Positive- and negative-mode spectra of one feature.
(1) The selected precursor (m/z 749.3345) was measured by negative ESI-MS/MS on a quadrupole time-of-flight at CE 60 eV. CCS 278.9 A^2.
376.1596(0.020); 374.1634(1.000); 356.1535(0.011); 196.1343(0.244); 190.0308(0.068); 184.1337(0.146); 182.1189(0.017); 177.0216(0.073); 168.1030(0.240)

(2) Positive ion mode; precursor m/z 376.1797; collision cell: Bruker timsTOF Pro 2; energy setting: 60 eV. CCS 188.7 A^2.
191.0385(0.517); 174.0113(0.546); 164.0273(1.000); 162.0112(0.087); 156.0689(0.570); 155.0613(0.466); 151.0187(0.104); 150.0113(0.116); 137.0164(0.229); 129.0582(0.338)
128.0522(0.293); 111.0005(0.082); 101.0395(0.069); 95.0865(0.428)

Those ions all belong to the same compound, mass 375.1709 from 749.3345 as [2M-H]-, 375.1724 from 376.1797 as [M+H]+.
1. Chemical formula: C20H26ClN3O2
2. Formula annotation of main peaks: from the [2M-H]- precursor, 374.1634 C20H25ClN3O2-, 196.1343 C11H18NO2-, 184.1337 C10H18NO2-, 168.1030 C9H14NO2-
3. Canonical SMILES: CCN(Cc1c[nH]nc1-c1cccc(Cl)c1)CC1CCC(C(=O)O)CC1
